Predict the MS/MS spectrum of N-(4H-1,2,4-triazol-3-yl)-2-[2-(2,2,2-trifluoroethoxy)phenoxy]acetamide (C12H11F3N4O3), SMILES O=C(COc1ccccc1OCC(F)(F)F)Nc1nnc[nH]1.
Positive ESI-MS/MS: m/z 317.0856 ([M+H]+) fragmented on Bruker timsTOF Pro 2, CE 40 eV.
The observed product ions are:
84.043;51  85.051;18[C2H5N4+]  97.051;100[C3H5N4+]  108.043;5  111.031;21[C3H3N4O+]  121.029;3[C7H5O2+]  122.037;22  125.046;4[C4H5N4O+]  126.054;13  177.052;3[C8H8F3O+]  185.041;3[C9H7F2O2+]  205.047;5[C9H8F3O2+]
